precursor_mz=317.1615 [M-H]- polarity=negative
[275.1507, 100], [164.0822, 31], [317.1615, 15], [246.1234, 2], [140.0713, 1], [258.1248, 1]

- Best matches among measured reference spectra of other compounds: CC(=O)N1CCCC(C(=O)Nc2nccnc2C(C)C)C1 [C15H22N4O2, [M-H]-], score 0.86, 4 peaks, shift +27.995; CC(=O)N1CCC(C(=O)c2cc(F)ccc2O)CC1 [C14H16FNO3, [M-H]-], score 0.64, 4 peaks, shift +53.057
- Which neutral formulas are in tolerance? C16H30O2S2 (+0.2 ppm), C14H24F2N4S (-0.6 ppm), C16H22N4O3 (-1.3 ppm), C11H23ClN8O (+1.4 ppm), C9H22N10OS (-3.5 ppm); 15 CHNOPSFCl formulas within 5 ppm
- Neutral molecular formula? C16H22N4O3
- Candidate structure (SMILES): CC(=O)N1CCCC(C(=O)Nc2cc(C(=O)N(C)C)ccn2)C1
- Instrument: Orbitrap ID-X
- Collision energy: NCE 30
